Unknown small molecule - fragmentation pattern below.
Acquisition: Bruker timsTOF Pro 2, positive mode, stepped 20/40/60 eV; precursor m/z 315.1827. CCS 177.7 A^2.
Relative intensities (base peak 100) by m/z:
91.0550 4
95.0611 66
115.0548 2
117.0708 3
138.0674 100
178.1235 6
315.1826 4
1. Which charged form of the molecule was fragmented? [M+H]+
2. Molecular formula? C17H22N4O2
3. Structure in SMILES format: Cn1ccnc1CNC(=O)N1CCOC(Cc2ccccc2)C1
4. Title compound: 2-benzyl-N-[(1-methyl-1H-imidazol-2-yl)methyl]morpholine-4-carboxamide
